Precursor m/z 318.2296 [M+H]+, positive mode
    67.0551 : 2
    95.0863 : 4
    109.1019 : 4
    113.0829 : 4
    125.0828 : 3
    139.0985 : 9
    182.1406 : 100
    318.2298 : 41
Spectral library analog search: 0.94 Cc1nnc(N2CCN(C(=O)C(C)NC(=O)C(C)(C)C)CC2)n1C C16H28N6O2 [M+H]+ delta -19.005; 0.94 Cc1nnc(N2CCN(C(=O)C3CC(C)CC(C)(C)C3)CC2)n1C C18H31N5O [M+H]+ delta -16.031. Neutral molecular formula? C17H27N5O. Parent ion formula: C17H28N5O+. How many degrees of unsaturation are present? 7. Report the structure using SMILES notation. Cc1nnc(N2CCN(C(=O)CC3CC4CCC3C4)CC2)n1C. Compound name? 2-{bicyclo[2.2.1]heptan-2-yl}-1-[4-(4,5-dimethyl-4H-1,2,4-triazol-3-yl)piperazin-1-yl]ethan-1-one. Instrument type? Bruker timsTOF Pro 2. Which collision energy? stepped 20/40/60 eV. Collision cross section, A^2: 176.1.
